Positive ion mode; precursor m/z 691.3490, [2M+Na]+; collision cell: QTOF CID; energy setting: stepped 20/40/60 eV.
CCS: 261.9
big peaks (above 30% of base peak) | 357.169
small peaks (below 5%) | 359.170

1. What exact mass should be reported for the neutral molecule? 334.1794
2. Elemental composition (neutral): C20H22N4O
